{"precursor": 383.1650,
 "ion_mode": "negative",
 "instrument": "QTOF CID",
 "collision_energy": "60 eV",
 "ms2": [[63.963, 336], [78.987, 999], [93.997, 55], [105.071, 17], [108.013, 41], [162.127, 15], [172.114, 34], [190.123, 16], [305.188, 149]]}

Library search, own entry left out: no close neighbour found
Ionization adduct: [M-H]-
Suggest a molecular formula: C18H28N2O5S
Assign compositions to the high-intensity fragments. 305.188 C17H25N2O3-, 78.987 CH3O2S-, 63.963 O2S-
Molecular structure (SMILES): C(CCc1ccccc1C)N1CCOC(CN(CC(=O)O)S(C)(=O)=O)C1
Name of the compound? 2-[N-({4-[3-(2-methylphenyl)propyl]morpholin-2-yl}methyl)methanesulfonamido]acetic acid
